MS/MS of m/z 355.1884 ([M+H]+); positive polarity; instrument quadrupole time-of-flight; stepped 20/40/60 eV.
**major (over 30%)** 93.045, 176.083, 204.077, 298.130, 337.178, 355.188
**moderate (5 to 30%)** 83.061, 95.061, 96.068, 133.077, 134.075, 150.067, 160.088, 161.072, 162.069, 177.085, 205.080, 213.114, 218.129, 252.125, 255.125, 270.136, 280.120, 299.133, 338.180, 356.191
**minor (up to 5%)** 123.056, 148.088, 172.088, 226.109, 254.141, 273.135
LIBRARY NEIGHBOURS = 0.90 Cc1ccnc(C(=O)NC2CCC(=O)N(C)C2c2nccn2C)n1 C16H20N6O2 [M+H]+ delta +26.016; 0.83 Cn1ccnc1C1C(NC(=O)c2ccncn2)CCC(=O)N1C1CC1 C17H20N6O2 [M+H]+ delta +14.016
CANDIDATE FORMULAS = C18H22N6O2 (+2.0 ppm), C16H32FO3PS (+4.9 ppm), C17H29F3O2S (-8.2 ppm); 51 CHNOPSFCl formulas within 10 ppm
FORMULA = C18H22N6O2
FRAGMENTS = 337.178 C18H21N6O+; 298.130 C15H16N5O2+; 204.077 C10H10N3O2+; 176.083 C9H10N3O+; 93.045 C5H5N2+
SMILES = Cc1ccnc(C(=O)NC2CCC(=O)N(C3CC3)C2c2nccn2C)n1
